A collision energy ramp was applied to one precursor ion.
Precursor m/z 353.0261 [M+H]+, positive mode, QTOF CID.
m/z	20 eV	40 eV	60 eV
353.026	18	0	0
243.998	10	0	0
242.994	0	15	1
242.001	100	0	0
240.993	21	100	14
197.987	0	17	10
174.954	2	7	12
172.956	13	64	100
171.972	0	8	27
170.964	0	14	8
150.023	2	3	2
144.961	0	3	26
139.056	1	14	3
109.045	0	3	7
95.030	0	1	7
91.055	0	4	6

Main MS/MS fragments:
240.993 C10H7Cl2N2O+; 144.961 C6H3Cl2+; 139.056 C8H8FO+
Empirical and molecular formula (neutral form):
C16H11Cl2FN2O2
Propose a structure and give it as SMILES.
CC(Oc1ccccc1F)c1nnc(-c2ccc(Cl)cc2Cl)o1
